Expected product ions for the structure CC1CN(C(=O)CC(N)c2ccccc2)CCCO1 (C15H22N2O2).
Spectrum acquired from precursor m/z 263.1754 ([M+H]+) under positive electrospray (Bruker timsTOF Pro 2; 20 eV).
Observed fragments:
m/z | intensidad
84.0458 | 0.097
86.0612 | 0.023
106.0661 | 0.091
114.0923 | 0.172
116.1079 | 0.022
131.0501 | 0.032
142.0871 | 1.000
158.1183 | 0.055
246.1501 | 0.129
263.1765 | 0.049
CCS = 165.0
